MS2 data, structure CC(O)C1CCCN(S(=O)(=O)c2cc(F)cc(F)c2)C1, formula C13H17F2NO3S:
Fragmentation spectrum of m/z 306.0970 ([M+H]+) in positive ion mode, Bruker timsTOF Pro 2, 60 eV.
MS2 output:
+++ above 30% of base peak | 113.020
++ 5-30% | 141.026
+ below 5% | 79.054
